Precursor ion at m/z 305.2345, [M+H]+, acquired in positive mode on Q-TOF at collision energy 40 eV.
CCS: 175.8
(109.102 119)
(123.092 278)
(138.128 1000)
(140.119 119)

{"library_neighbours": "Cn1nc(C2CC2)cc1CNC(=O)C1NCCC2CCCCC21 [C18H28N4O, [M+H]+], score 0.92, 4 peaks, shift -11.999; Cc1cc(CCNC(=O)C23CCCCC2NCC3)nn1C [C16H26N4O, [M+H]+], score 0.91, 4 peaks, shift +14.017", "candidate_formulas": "C15H33N2O2P (-2.4 ppm), C17H28N4O (+3.0 ppm), C10H25FN10 (+8.1 ppm); 8 CHNOPSFCl formulas within 10 ppm", "formula": "C17H28N4O", "fragments": "140.119 C7H14N3+; 138.128 C9H16N+; 123.092 C7H11N2+; 109.102 C8H13+", "smiles": "Cc1cc(CCNC(=O)C2NCCC3CCCCC32)nn1C"}
